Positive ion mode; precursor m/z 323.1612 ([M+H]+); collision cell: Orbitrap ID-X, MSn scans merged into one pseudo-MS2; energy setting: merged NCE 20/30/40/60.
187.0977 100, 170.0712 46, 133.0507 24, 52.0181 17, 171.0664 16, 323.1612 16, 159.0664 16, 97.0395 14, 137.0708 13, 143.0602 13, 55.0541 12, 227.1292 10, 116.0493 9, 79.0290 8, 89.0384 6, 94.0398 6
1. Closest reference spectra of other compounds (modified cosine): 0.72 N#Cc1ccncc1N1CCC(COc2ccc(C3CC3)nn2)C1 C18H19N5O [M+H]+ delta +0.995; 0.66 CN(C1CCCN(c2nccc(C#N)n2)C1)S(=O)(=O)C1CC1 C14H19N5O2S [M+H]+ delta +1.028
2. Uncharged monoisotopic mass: 322.1542
3. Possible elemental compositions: C17H18N6O (-0.9 ppm), C9H20ClFN10 (-1.8 ppm), C16H22N2O5 (+3.3 ppm); 18 CHNOPSFCl formulas within 5 ppm
4. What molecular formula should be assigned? C17H18N6O
5. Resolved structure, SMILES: N#Cc1nccnc1N1CCC(COc2ccc(C3CC3)nn2)C1
6. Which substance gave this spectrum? 3-(3-{[(6-cyclopropylpyridazin-3-yl)oxy]methyl}pyrrolidin-1-yl)pyrazine-2-carbonitrile
